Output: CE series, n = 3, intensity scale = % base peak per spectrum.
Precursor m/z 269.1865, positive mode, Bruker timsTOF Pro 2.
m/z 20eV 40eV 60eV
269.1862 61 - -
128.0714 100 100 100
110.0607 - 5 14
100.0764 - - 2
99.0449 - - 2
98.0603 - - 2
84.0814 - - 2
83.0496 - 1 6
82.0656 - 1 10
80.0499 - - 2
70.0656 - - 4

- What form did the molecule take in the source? [M+H]+
- Fragment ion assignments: 128.0714 C6H10NO2+; 110.0607 C6H8NO+
- Candidate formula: C14H24N2O3
- SMILES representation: CN(C(=O)CN1CCC(C(=O)O)C1)C1CCCCC1
- Name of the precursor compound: 1-{[cyclohexyl(methyl)carbamoyl]methyl}pyrrolidine-3-carboxylic acid
